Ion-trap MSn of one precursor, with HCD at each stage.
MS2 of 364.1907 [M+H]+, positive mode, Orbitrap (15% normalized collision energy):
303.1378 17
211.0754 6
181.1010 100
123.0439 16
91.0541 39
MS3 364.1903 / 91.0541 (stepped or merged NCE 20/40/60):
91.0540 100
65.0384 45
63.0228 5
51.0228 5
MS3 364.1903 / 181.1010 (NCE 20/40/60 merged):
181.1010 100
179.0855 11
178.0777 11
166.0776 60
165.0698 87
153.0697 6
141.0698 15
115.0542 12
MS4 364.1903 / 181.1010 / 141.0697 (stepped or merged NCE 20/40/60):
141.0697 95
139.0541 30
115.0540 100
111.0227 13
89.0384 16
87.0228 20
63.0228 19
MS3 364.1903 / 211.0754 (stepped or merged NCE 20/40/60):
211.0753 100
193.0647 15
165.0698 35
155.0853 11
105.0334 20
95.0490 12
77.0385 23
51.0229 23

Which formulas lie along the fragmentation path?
C23H26NO3+, minus C16H19NO3 gives C7H7+
C23H26NO3+, minus C9H13NO3 gives C14H13+, minus C3H4 gives C11H9+
C23H26NO3+, minus C9H15NO gives C14H11O2+
1. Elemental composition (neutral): C23H25NO3
2. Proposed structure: OCCNCc1ccc(OCc2ccccc2)c(OCc2ccccc2)c1
